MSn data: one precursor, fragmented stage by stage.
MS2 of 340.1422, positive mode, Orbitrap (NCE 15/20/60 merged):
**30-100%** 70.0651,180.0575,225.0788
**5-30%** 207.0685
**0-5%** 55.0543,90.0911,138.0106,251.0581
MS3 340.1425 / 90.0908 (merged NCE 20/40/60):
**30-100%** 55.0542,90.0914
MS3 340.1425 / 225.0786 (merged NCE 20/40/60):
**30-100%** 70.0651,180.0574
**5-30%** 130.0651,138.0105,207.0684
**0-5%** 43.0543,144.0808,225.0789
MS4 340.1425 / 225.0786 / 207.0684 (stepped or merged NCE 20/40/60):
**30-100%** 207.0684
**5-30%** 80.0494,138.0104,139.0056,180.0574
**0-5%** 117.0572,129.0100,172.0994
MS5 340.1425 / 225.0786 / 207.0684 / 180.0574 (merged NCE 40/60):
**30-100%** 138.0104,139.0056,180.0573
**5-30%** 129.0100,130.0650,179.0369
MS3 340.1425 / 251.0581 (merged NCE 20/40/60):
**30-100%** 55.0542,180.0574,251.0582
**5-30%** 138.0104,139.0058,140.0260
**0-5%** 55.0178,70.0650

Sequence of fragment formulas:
C16H23ClN3O3+, minus C12H11ClN2O2 gives C4H12NO+
C16H23ClN3O3+, minus C5H9NO2 gives C11H14ClN2O+, minus H2O gives C11H12ClN2+, minus CHN gives C10H11ClN+
C16H23ClN3O3+, minus C4H11NO gives C12H12ClN2O2+
Question: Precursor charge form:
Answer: [M+H]+
Question: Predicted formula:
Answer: C16H22ClN3O3
Question: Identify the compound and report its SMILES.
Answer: CCC(CO)NC(=O)NC1CCCN(c2ccccc2Cl)C1=O
